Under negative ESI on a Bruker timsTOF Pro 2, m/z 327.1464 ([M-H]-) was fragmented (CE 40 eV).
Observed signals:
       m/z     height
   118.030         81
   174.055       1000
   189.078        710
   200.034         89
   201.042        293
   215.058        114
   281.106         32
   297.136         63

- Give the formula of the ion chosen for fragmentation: C17H19N4O3-
- What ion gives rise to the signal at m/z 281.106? C15H13N4O2-
- So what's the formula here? C17H20N4O3
- RDBE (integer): 10
- What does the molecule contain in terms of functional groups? amide; methoxy; benzene ring
- Top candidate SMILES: C=C(C)C1OCCC1C(=O)Nc1nnc(-c2ccccc2OC)[nH]1
